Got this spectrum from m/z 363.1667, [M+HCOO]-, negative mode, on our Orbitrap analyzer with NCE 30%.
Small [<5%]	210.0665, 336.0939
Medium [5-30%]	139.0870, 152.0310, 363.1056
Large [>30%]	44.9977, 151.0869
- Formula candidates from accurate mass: C11H22F4N4O2 (+1.9 ppm), C15H26O7 (+2.0 ppm), C16H22N4O3 (-2.2 ppm), C9H22N10OS (-4.3 ppm); 13 CHNOPSFCl formulas within 5 ppm
- Give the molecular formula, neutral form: C16H22N4O3
